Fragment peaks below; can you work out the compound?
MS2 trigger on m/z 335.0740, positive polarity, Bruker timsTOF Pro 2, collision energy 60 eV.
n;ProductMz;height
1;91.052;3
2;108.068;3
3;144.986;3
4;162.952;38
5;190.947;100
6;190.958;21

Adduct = [M+H]+
Fragments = 190.947 C7H2Cl2FO+; 162.952 C6H2Cl2F+
Formula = C14H17Cl2FN2O2
Rdbe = 6
Smiles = Clc1cc(Cl)c(C(=O)N2CCC(O)(CCN)CC2)cc1F
Name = 4-(2-aminoethyl)-1-(2,4-dichloro-5-fluorobenzoyl)piperidin-4-ol
